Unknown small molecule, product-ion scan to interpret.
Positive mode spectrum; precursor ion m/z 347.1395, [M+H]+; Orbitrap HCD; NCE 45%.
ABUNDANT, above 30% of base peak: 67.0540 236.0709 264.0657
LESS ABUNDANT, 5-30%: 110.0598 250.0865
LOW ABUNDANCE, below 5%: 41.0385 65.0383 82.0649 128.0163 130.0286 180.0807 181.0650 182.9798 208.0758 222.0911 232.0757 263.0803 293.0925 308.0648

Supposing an [M+H]+ ion, M works out to 347.1395 - 1.0073 = 346.1322 Da.
For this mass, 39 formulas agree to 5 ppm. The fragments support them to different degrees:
C12H20FN6O3P +1.1 ppm, 98%
C21H18N2O3 +1.4 ppm, 98%
C11H16F2N8O3 +2.5 ppm, 98%
Tie-break: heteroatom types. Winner C21H18N2O3 (+1.4 ppm, RDBE 14); runner-up C11H16F2N8O3 needs more element kinds.
Peak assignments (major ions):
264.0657 C16H10NO3+, loss of C5H9N
250.0865 C16H12NO2+, loss of C5H7NO
236.0709 C15H10NO2+, loss of C6H9NO
110.0598 C6H8NO+, loss of C15H11NO2
67.0540 C5H7+, loss of C16H12N2O3
Final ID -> Cc1cc(N2C(=O)c3ccccc3C2=O)ccc1C(=O)N1CC=CCC1 | C21H18N2O3
